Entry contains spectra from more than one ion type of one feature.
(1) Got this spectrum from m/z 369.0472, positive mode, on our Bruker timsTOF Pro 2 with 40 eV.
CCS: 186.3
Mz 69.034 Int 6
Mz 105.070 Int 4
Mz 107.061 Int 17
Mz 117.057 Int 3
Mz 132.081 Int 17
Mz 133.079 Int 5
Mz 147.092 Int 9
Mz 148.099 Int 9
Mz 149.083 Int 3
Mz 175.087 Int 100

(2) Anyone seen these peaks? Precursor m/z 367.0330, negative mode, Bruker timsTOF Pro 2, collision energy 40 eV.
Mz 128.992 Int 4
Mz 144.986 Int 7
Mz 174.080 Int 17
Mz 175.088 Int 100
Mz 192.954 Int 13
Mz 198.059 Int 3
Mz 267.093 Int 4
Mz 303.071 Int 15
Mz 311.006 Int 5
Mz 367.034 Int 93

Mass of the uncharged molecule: 368.0399 from 369.0472 as [M+H]+; 368.0403 from 367.0330 as [M-H]-.
What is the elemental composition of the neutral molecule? C16H14ClFN2O3S
Main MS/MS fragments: from the [M+H]+ precursor, 148.099 C9H12N2+; 147.092 C9H11N2+; 132.081 C9H10N+; 107.061 C6H7N2+; 69.034 C4H5O+
What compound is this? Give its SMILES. c1(NS(=O)(=O)c2ccc(F)c(Cl)c2)ccc(N2CCCC2=O)cc1
